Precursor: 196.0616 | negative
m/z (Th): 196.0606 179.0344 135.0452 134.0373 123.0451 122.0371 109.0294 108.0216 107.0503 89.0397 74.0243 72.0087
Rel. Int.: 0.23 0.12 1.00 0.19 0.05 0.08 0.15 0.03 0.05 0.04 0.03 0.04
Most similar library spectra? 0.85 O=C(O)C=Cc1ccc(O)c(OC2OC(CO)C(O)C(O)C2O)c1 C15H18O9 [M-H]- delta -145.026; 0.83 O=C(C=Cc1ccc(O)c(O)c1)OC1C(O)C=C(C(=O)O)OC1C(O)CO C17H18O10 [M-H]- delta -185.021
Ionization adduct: [M-H]-
What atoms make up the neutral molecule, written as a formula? C9H11NO4
Looking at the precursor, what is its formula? C9H10NO4-
Name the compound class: Organic acids and derivatives > Carboxylic acids and derivatives
Proposed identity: Dl-dopa
Structural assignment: NC(Cc1ccc(O)c(O)c1)C(=O)O
List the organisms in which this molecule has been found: Mucuna pruriens, Vicia faba, Beta vulgaris, Mucuna urens, among others
MS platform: Orbitrap ID-X, MSn scans merged into one pseudo-MS2
Collision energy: merged NCE 20/30/40/60
